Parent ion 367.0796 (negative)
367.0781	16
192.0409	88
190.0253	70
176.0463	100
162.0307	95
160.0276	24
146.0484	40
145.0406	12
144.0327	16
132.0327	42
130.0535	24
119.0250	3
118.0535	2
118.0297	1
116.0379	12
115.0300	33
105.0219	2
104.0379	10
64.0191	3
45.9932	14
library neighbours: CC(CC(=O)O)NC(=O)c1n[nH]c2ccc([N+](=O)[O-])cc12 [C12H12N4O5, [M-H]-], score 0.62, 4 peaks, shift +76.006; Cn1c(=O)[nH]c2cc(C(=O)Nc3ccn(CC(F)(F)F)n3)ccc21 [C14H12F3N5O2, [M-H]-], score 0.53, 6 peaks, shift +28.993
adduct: [M-H]-
formula: C16H12N6O5
precursor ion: C16H11N6O5-
fragments: 192.0409 C8H6N3O3-, 176.0463 C8H6N3O2-, 162.0307 C7H4N3O2-
class: Organoheterocyclic compounds > Benzimidazoles
groups: nitro; benzene ring; imidazole
smiles: O=[N+]([O-])c1ccc2nc(COCc3nc4ccc([N+](=O)[O-])cc4[nH]3)[nH]c2c1
instrument: Orbitrap ID-X, MSn scans merged into one pseudo-MS2
collision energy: stepped or merged NCE 20/30/40/60
